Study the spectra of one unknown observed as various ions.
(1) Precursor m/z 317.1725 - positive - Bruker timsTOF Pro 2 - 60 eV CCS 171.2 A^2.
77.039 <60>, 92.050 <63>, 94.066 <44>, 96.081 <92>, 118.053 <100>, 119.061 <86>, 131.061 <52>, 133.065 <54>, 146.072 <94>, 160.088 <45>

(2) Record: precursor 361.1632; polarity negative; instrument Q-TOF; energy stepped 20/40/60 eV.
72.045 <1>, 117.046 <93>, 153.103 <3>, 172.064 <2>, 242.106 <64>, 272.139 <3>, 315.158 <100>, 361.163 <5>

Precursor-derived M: 316.1652 from 317.1725 as [M+H]+; 316.1650 from 361.1632 as [M+HCOO]-.
Question: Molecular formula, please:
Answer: C15H20N6O2
Question: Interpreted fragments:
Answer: from the [M+HCOO]- precursor, 315.158 C15H19N6O2-, 242.106 C12H12N5O-, 153.103 C8H13N2O-
Question: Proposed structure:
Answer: CNC(=O)CC1(O)CCCN(c2nnnn2-c2ccccc2)C1
Question: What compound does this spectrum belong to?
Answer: 2-[3-hydroxy-1-(1-phenyl-1H-1,2,3,4-tetrazol-5-yl)piperidin-3-yl]-N-methylacetamide
